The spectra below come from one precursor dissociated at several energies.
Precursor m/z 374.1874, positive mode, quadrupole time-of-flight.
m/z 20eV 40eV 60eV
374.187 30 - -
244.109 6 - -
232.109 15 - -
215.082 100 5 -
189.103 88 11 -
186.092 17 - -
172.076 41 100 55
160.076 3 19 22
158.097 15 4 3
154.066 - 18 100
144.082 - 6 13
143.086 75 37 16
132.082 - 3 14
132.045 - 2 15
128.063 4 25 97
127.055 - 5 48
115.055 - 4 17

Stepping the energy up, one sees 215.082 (C12H11N2O2+) lose its lead to 154.066 (C11H8N+).
Adduct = [M+H]+
Fragments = 232.109 C12H14N3O2+, 215.082 C12H11N2O2+, 189.103 C11H13N2O+, 186.092 C12H12NO+, 172.076 C11H10NO+, 160.076 C10H10NO+, 158.097 C11H12N+, 154.066 C11H8N+
Formula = C23H23N3O2
Smiles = O=C(NCC1C2Cc3ccccc3C12)N1CCC2(C1)C(=O)Nc1ccccc12
